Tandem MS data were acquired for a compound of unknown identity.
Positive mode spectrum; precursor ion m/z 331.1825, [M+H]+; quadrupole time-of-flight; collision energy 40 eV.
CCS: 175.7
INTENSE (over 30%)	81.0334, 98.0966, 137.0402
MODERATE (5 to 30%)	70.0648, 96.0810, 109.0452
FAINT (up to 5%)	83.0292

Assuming [M+H]+, subtracting the adduct gives 331.1825 - 1.0073 = 330.1752 Da for the neutral.
My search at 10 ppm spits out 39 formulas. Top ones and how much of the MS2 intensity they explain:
C16H24F2N2O3 -0.8 ppm, 100%
C19H23FN2O2 +2.6 ppm, 100%
C14H24ClFN6 +5.2 ppm, 100%
C12H20F2N8O +7.3 ppm, 100%
Fragment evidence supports C19H23FN2O2 and C16H24F2N2O3 equally; accepted formula C19H23FN2O2 at +2.6 ppm with RDBE 9.
Consistent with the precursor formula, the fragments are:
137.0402 C8H6FO+, loss of C11H18N2O
109.0452 C7H6F+, loss of C12H18N2O2; fluorobenzyl
98.0966 C6H12N+, loss of C13H12FNO2
96.0810 C6H10N+, loss of C13H14FNO2
81.0334 C5H5O+, loss of C14H19FN2O
70.0648 C4H8N+, loss of C15H16FNO2
Bond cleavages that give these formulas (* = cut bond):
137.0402 *C(=O)c1cc(F)ccc1C
109.0452 *c1cc(F)ccc1C
98.0966 *C1CCN(C)CC1
96.0810 *C1CCN(C)CC1
Solution: 5-fluoro-N-[(furan-2-yl)methyl]-2-methyl-N-(1-methylpiperidin-4-yl)benzamide (C19H23FN2O2), SMILES Cc1ccc(F)cc1C(=O)N(Cc1ccco1)C1CCN(C)CC1.
